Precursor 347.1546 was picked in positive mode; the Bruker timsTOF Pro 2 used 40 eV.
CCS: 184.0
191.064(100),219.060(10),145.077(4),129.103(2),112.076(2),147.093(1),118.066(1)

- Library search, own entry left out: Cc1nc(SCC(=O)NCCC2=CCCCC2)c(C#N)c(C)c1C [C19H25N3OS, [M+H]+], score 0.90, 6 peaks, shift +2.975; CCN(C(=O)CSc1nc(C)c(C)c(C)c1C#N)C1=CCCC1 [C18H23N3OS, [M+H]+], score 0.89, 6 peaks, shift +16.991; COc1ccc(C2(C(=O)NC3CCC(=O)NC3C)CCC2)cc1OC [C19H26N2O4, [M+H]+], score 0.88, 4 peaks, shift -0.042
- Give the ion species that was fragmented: [M+H]+
- Formulas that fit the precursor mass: C17H22N4O2S (+2.8 ppm), C13H27FO7S (+3.4 ppm), C12H28FN2O4PS (-5.3 ppm), C11H27ClN4O4S (+9.2 ppm), C12H27ClN2O7 (-9.7 ppm); 69 CHNOPSFCl formulas within 10 ppm
- What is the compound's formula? C17H22N4O2S
- Assign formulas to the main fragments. 219.060 C11H11N2OS+; 191.064 C10H11N2S+; 145.077 C9H9N2+
- What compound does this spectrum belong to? 1-{2-[(3-cyano-4,5,6-trimethylpyridin-2-yl)sulfanyl]acetyl}piperidine-3-carboxamide
- SMILES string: Cc1nc(SCC(=O)N2CCCC(C(N)=O)C2)c(C#N)c(C)c1C
